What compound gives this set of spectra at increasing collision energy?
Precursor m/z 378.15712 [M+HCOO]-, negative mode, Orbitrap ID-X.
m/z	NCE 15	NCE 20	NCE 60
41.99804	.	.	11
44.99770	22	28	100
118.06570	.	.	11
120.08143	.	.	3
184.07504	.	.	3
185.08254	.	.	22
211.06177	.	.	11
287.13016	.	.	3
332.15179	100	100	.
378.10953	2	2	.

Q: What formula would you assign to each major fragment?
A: 332.15179 C19H18N5O-, 211.06177 C11H7N4O-, 185.08254 C10H9N4-, 118.06570 C8H8N-, 41.99804 CNO-
Q: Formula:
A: C19H19N5O
Q: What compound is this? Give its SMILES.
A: Cc1cncc(CCC(=O)Nc2ccc(Nc3ncccn3)cc2)c1
